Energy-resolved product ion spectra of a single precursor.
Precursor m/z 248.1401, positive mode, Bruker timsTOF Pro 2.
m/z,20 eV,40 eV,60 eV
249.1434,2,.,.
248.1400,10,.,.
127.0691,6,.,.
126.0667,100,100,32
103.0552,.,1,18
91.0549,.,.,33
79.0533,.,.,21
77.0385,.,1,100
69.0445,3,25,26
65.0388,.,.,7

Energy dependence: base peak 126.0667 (C5H8N3O+) at low CE -> 77.0385 (C6H5+) at high CE.
{"adduct": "[M+H]+", "formula": "C13H17N3O2", "smiles": "c1ccc(CC)cc1OCCn1ncn(C)c1=O", "name": "1-[2-(3-ethylphenoxy)ethyl]-4-methyl-4,5-dihydro-1H-1,2,4-triazol-5-one"}
